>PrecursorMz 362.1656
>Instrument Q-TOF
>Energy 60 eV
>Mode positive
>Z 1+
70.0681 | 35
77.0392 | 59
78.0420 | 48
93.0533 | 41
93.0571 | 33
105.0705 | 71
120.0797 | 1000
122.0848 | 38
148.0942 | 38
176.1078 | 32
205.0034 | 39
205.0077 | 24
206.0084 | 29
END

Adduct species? [M+Na]+
What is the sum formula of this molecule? C17H23F2N3O2
Which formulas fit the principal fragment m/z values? 120.0797 C8H10N+, 93.0571 C6H7N+
Suggested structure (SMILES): CCC(=O)Nc1ccc(C(C)NC(=O)N(CC(F)F)C2CC2)cc1
Chemical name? N-[4-(1-{[cyclopropyl(2,2-difluoroethyl)carbamoyl]amino}ethyl)phenyl]propanamide
